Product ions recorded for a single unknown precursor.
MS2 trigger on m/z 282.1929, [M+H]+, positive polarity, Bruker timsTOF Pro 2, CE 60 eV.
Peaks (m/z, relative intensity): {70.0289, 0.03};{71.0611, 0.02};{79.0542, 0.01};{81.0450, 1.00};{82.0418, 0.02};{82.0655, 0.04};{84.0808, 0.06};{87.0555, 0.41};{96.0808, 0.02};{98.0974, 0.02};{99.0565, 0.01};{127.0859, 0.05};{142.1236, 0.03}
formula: C13H23N5O2
smiles: CC1CN(CCNC(=O)NCc2cc[nH]n2)CC(C)O1
